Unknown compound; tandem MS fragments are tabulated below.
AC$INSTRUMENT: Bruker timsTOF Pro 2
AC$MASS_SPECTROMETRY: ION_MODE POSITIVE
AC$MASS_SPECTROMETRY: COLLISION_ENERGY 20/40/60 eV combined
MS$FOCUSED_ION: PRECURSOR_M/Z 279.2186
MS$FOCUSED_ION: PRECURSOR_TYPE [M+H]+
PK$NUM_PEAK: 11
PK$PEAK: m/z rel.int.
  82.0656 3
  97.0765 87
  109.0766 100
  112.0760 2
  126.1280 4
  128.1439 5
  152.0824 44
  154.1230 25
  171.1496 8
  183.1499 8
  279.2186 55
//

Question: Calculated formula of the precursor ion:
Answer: C15H27N4O+
Question: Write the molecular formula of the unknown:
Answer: C15H26N4O
Question: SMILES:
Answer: Cc1n[nH]c(C)c1CNC(=O)N1CCC(C)CC(C)C1
Question: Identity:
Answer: N-[(3,5-dimethyl-1H-pyrazol-4-yl)methyl]-3,5-dimethylazepane-1-carboxamide
